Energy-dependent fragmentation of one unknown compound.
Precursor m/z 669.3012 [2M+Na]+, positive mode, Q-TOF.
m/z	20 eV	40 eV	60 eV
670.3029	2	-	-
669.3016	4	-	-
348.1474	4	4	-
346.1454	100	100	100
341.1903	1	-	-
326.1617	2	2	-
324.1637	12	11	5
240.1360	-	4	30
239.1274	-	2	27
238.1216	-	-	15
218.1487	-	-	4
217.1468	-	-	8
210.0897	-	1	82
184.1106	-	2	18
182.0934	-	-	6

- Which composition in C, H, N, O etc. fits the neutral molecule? C17H25NO3S
- Annotation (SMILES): c1ccc2c(c1CC)N(C(=O)C(C)S(=O)(=O)C(C)C)CCC2
